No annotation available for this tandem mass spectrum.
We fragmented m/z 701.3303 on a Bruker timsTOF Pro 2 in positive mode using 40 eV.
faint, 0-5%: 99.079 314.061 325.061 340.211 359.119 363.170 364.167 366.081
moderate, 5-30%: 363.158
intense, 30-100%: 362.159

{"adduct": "[2M+Na]+", "neutral_mass": "339.1695", "precursor_ion": "C36H42N10NaO4+", "fragments": "362.159 C18H21N5NaO2+", "formula": "C18H21N5O2", "rdbe": "11", "groups": "amide; benzene ring; pyrrolidine; pyrazole", "smiles": "CC1CC(NC(=O)CCc2cn[nH]c2)CN1c1nc2ccccc2o1", "name": "N-[1-(1,3-benzoxazol-2-yl)-5-methylpyrrolidin-3-yl]-3-(1H-pyrazol-4-yl)propanamide"}
